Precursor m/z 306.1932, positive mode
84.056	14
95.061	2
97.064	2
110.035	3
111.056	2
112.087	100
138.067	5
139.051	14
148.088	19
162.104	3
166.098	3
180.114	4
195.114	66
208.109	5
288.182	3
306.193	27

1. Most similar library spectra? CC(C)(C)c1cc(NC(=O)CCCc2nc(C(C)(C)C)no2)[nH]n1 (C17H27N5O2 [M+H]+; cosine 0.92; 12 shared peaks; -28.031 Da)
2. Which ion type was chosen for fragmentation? [M+H]+
3. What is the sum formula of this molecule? C15H23N5O2
4. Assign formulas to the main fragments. 208.109 C10H14N3O2+, 195.114 C10H15N2O2+, 180.114 C9H14N3O+, 148.088 C8H10N3+, 139.051 C6H7N2O2+, 138.067 C6H8N3O+, 112.087 C5H10N3+, 84.056 C3H6N3+
5. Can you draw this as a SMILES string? CCc1cc(NC(=O)CCCc2nc(C(C)(C)C)no2)[nH]n1
6. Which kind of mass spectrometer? Bruker timsTOF Pro 2
7. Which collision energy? 20/40/60 eV combined
8. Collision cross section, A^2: 177.0
